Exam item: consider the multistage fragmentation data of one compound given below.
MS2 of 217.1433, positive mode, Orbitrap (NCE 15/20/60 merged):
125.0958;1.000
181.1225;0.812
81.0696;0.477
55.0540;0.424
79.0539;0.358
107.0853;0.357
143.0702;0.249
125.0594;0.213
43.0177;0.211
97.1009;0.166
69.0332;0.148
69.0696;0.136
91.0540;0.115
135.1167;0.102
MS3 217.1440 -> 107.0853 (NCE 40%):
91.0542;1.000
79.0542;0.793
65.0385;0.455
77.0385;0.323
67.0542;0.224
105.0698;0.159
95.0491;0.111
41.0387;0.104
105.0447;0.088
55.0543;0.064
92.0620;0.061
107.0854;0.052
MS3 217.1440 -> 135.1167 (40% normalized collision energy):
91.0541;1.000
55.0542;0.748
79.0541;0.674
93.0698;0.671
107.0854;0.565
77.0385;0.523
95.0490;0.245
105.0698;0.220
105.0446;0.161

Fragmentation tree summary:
C11H21O4+ -(C3H10O4)-> C8H11+
C11H21O4+ -(CH6O4)-> C10H15+
{"adduct": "[M+H]+", "formula": "C11H20O4", "class": "Organoheterocyclic compounds > Oxolanes", "smiles": "CCC(O)CC1CCC(C(C)C(=O)O)O1", "name": "Homononactinic acid"}
